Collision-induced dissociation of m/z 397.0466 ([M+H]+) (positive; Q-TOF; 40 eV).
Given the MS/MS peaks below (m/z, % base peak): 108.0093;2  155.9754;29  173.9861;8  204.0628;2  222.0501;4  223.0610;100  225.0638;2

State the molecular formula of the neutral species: C17H11F3N2O4S. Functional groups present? carboxylic acid; aniline nitrogen; sulfonamide; benzene ring; aryl fluoride. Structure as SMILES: O=C(O)c1cc(S(=O)(=O)Nc2ccccc2-c2cc(F)c(F)c(F)c2)c[nH]1.
